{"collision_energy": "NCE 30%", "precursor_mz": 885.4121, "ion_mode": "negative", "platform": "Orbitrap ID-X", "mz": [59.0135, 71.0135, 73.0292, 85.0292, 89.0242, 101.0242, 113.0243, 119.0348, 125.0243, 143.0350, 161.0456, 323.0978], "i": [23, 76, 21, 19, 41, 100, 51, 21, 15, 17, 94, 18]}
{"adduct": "[M+HCOO]-", "neutral_mass": "840.4144", "formula": "C42H64O17", "smiles": "COC1CC(OC2CCC3(C)C(=CCC4C3CCC3(C)C(C5=CC(=O)OC5)CCC43O)C2)OC(C)C1OC1OC(COC2OC(CO)C(O)C(O)C2O)C(O)C(O)C1O"}
